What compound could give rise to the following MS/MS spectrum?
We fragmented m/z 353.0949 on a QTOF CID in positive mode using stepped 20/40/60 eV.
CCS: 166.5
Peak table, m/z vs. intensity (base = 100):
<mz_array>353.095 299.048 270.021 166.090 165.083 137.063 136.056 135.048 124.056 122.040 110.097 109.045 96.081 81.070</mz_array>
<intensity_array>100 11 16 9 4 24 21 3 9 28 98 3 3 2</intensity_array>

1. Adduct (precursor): [M+H]+
2. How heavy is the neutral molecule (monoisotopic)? 352.0869
3. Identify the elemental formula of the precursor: C14H17F4N2O2S+
4. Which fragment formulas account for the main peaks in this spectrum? 299.048 C10H11F4N2O2S+, 270.021 C9H8F4NO2S+, 136.056 C8H7FN+, 122.040 C7H5FN+, 110.097 C7H12N+
5. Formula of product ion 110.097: C7H12N+
6. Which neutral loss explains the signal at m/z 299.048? C4H6
7. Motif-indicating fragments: 109.045 = fluorobenzyl
8. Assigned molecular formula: C14H16F4N2O2S
9. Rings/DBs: 6
10. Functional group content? tertiary amine, aniline nitrogen, benzene ring, trifluoromethyl, aryl fluoride
11. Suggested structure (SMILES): O=S(=O)(c1cc(F)ccc1NCCN1CC=CCC1)C(F)(F)F
12. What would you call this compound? 4-fluoro-N-[2-(1,2,3,6-tetrahydropyridin-1-yl)ethyl]-2-trifluoromethanesulfonylaniline
